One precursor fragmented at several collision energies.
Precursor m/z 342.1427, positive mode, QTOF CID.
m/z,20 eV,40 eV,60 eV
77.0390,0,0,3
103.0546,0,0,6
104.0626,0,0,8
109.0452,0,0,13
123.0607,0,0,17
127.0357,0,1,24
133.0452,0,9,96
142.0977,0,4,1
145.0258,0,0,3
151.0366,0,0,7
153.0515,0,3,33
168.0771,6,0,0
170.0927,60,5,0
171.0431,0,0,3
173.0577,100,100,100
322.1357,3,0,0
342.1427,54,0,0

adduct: [M+H]+
fragments: 173.0577 C9H8F3+; 170.0927 C7H12N3O2+; 153.0515 C9H7F2+; 133.0452 C9H6F+; 127.0357 C7H5F2+; 123.0607 C8H8F+
formula: C16H18F3N3O2
smiles: Cc1cc(C(F)(F)F)ccc1CN1CCN2C(=O)C(=O)NCC2C1
